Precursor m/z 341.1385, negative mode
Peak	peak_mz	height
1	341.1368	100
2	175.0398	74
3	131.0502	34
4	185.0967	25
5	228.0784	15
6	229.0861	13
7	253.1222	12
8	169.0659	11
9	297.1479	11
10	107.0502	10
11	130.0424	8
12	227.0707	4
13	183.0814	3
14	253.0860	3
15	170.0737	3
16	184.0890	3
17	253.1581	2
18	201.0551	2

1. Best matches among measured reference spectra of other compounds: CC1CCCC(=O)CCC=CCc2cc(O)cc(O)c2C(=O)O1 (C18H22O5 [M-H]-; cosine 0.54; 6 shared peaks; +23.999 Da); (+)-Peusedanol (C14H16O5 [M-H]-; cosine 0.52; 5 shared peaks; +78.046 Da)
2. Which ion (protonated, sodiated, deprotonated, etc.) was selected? [M-H]-
3. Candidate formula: C20H22O5
4. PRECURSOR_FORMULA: C20H21O5-
5. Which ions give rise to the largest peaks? 229.0861 C14H13O3-, 228.0784 C14H12O3-, 185.0967 C13H13O-, 175.0398 C10H7O3-, 131.0502 C9H7O-
6. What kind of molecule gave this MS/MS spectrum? Phenylpropanoids and polyketides > Coumarins and derivatives > Hydroxycoumarins
7. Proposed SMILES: C=CC(C)(CC1CC(C)C(=O)O1)c1c(O)c2c(C)cccc2oc1=O
8. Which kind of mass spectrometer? Orbitrap ID-X
9. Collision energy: stepped or merged NCE 20/45/60
